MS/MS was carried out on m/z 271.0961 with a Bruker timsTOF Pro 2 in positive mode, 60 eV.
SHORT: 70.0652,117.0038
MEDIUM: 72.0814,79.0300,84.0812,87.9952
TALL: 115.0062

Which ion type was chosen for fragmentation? [M+H]+. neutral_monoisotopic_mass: 270.0884. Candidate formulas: C8H18N2O6S (+1.0 ppm), C11H15ClN4O2 (+1.7 ppm), C7H16FN4O4P (-1.8 ppm), C7H8F2N10 (-4.9 ppm), C13H15FO5 (-5.7 ppm); 30 CHNOPSFCl formulas within 10 ppm. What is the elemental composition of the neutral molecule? C11H15ClN4O2. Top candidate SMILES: O=C(Cn1cc(Cl)cn1)NCC(=O)N1CCCC1. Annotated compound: 2-(4-chloro-1H-pyrazol-1-yl)-N-[2-oxo-2-(pyrrolidin-1-yl)ethyl]acetamide.
